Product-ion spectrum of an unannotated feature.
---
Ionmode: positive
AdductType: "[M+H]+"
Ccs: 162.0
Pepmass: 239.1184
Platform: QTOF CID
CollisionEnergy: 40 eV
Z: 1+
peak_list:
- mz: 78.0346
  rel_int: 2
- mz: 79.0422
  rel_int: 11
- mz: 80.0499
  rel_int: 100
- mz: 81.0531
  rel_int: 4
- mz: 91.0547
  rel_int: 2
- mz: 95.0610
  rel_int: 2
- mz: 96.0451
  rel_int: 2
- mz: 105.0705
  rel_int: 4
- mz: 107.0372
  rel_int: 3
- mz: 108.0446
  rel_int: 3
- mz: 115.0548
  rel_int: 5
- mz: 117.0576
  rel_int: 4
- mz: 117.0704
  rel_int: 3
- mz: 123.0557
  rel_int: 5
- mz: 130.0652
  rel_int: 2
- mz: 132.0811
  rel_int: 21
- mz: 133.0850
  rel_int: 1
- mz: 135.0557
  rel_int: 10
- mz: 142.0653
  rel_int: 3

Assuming [M+H]+, what neutral mass results? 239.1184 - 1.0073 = 238.1111 Da.
Mass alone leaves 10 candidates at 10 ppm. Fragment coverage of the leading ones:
C15H14N2O +2.1 ppm, 98%
C12H15FN2O2 -2.7 ppm, 96%
C8H11FN8 +8.6 ppm, 85%
Candidate C15H14N2O preferred (+2.1 ppm, RDBE 10); candidates such as C12H15FN2O2 achieve the same coverage only with more heteroatom kinds.
Interpretation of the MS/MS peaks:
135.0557 C7H7N2O+, loss of C8H8
132.0811 C9H10N+, loss of C6H5NO
123.0557 C6H7N2O+, loss of C9H8
117.0704 C9H9+, loss of C6H6N2O
117.0576 C8H7N+, loss of C7H8NO
115.0548 C9H7+, loss of C6H8N2O
105.0705 C8H9+, loss of C7H6N2O
80.0499 C5H6N+, loss of C10H9NO
79.0422 C5H5N+, loss of C10H10NO
Solution: 2-(pyridine-4-carbonyl)-1,2,3,4-tetrahydroisoquinoline (C15H14N2O), SMILES O=C(c1ccncc1)N1CCc2ccccc2C1.
